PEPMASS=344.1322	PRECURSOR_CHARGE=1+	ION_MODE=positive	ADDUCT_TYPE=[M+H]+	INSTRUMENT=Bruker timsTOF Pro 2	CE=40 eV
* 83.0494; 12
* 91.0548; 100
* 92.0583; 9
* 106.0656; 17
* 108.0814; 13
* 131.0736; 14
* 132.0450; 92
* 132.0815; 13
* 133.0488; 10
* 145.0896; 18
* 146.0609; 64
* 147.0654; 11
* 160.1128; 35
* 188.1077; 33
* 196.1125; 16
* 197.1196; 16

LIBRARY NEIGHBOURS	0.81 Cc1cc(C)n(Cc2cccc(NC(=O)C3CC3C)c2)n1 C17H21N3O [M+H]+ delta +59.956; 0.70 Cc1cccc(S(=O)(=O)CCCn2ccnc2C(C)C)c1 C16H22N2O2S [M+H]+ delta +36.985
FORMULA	C19H21NO3S
DIAGNOSTIC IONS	91.0548 = benzyl/tropylium
SMILES	CC1CC1C(=O)Nc1cccc(CS(=O)(=O)Cc2ccccc2)c1
